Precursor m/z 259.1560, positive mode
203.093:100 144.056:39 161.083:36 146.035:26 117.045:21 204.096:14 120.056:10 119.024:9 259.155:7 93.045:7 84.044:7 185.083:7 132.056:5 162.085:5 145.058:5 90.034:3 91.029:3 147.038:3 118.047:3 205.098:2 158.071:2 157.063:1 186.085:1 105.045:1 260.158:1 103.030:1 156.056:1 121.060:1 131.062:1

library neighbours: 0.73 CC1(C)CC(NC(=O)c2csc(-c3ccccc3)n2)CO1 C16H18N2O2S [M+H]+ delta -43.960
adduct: [M+H]+
formula: C14H18N4O
smiles: N(c1ccc(C#N)nc1)C1CC(=O)N(C(C)(C)C)C1
instrument: Bruker timsTOF Pro 2
collision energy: 20/40/60 eV combined
ccs: 171.4
